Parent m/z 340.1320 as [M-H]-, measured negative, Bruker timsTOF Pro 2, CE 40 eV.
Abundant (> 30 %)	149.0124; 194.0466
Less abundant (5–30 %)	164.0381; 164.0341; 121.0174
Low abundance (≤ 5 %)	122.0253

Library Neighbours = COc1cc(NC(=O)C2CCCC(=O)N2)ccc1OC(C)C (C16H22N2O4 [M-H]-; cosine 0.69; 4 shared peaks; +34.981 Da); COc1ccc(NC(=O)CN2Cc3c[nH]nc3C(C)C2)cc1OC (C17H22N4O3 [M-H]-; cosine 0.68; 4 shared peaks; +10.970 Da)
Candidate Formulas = C11H19N9O2S (+3.0 ppm), C18H20ClN5 (-4.2 ppm), C18H19N3O4 (+5.0 ppm), C12H20N7O3P (+8.1 ppm), C18H22F3NS (-9.5 ppm); 55 CHNOPSFCl formulas within 10 ppm
Formula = C18H19N3O4
Precursor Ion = C18H18N3O4-
Fragments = 194.0466 C9H8NO4-; 164.0341 C8H6NO3-
Smiles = COCC(=O)Nc1ccc(OC)c(OCc2cn3ccccc3n2)c1
Name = N-[3-({imidazo[1,2-a]pyridin-2-yl}methoxy)-4-methoxyphenyl]-2-methoxyacetamide
